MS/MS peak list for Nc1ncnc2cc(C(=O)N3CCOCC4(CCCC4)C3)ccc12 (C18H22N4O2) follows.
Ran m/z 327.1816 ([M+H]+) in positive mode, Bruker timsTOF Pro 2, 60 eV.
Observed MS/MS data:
mz: [145.0640, 144.0564, 117.0455, 172.0514, 90.0343, 129.0455, 159.0792, 174.0665, 95.0861, 157.0407, 327.1808, 201.0784, 67.0544, 119.0608, 102.0351, 215.0932, 171.0673, 170.0720, 172.0872, 160.0867]
intensity: [1.00, 0.97, 0.90, 0.36, 0.18, 0.15, 0.13, 0.09, 0.06, 0.05, 0.04, 0.04, 0.04, 0.04, 0.03, 0.03, 0.03, 0.03, 0.02, 0.02]
CCS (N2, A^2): 183.9
